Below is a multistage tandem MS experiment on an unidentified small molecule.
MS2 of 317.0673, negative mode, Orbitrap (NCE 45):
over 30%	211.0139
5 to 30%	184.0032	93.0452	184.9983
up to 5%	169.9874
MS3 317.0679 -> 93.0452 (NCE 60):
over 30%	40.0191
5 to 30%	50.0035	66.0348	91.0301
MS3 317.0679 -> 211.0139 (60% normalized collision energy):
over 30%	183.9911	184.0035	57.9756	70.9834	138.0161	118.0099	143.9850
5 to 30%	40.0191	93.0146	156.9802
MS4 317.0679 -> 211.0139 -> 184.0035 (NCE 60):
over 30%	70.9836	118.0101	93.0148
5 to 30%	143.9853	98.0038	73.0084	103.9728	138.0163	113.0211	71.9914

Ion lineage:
C15H11F2N4S- -(C10H6F2N2S)-> C5H5N2-
C15H11F2N4S- -(C6H6N2)-> C9H5F2N2S- -(CHN)-> C8H4F2NS-
Which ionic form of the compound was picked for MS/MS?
[M-H]-
Molecular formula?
C15H12F2N4S
Annotated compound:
4,6-difluoro-N-[1-(pyridin-2-yl)azetidin-3-yl]-1,3-benzothiazol-2-amine
SMILES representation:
Fc1cc(F)c2nc(NC3CN(c4ccccn4)C3)sc2c1
